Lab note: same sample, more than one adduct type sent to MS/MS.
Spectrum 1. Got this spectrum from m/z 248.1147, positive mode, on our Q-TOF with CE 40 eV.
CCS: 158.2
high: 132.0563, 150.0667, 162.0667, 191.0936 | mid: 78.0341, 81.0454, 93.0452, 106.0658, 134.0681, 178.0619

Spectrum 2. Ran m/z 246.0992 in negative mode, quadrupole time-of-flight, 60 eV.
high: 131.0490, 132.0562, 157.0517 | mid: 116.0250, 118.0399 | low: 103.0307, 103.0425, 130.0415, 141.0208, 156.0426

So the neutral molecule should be 247.1074 from 248.1147 as [M+H]+; 247.1065 from 246.0992 as [M-H]-.
1. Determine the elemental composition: C11H13N5O2
2. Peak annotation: from the [M+H]+ precursor, 191.0936 C9H11N4O+; 162.0667 C8H8N3O+; 132.0563 C7H6N3+
3. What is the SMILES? CNC(=O)N(C)C(=O)c1cnc2[nH]nc(C)c2c1
